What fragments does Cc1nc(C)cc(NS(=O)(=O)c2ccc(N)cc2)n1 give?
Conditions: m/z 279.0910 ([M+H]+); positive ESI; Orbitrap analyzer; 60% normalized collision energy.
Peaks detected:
42.0338 <3>
65.0384 <14>
80.0493 <3>
82.0524 <3>
83.0602 <10>
92.0493 <38> [C6H6N+]
95.0602 <2> [C5H7N2+]
107.0602 <2> [C6H7N2+]
108.0443 <35>
110.0600 <10>
122.0712 <5> [C6H8N3+]
124.0869 <100> [C6H10N3+]
